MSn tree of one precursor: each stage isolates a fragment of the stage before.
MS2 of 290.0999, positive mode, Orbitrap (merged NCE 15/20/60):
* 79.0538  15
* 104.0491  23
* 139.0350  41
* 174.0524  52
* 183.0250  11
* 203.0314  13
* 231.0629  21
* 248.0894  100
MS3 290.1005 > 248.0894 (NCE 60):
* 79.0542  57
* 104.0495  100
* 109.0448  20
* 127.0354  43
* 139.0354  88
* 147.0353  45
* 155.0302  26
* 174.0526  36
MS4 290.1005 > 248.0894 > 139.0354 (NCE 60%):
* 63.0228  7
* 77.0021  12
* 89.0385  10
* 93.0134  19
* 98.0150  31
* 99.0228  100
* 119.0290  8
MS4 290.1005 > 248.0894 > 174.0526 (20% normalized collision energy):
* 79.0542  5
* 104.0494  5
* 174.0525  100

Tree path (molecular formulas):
C13H15F3NO3+ -(C2H2O)-> C11H13F3NO2+ -(C3H8FNO2)-> C8H5F2+
C13H15F3NO3+ -(C2H2O)-> C11H13F3NO2+ -(C3H6O2)-> C8H7F3N+
ADDUCT: [M+H]+
FORMULA: C13H14F3NO3
SMILES: CCOC(=O)C(NC(C)=O)(c1ccccc1)C(F)(F)F
